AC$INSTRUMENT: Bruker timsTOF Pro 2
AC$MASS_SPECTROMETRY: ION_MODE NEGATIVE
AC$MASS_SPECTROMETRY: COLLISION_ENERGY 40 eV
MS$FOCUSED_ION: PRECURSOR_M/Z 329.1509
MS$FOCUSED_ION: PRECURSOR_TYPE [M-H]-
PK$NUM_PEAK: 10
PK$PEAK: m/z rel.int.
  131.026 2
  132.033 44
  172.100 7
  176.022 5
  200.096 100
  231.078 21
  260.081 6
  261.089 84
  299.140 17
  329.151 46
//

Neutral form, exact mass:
330.1580
Precursor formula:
C18H21N2O4-
Determine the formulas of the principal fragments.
261.089 C13H13N2O4-, 200.096 C12H12N2O-, 132.033 C7H4N2O-
Identify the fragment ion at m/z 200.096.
C12H12N2O-
Which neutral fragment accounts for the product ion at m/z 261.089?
C5H8
Suggest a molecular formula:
C18H22N2O4
How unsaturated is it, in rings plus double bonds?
9
Functional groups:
ester, benzene ring, imidazole
Report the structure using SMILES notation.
CC1(COC(=O)c2ccc3c(c2)[nH]c(=O)n3C2CCCC2)COC1
Proposed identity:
(3-methyloxetan-3-yl)methyl 1-cyclopentyl-2-oxo-2,3-dihydro-1H-1,3-benzodiazole-5-carboxylate
